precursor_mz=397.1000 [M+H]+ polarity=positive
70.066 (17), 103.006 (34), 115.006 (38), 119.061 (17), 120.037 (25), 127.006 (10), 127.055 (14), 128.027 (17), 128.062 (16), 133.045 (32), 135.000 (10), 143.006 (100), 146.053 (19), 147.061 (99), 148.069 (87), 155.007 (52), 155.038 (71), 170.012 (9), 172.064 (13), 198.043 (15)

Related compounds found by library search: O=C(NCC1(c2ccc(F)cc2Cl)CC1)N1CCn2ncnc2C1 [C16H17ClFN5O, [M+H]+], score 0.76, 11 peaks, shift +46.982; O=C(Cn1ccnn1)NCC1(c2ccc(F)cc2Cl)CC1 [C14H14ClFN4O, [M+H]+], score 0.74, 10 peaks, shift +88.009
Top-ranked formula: C18H19Cl2FN4O
Assigned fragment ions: 155.007 C8H5ClF+, 148.069 C10H9F+, 147.061 C10H8F+, 143.006 C7H5ClF+, 103.006 C3H4ClN2+
Precursor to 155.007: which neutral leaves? C10H15ClN4O
Which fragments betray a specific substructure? 70.066 = pyrrolinium (proline/pyrrolidine immonium)
What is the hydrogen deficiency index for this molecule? 10
Any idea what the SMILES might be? N(CC1(c2ccc(F)cc2Cl)CC1)C(=O)N1CCC(n2cc(Cl)cn2)C1
Which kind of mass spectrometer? Bruker timsTOF Pro 2
Collision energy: 60 eV
CCS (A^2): 180.4
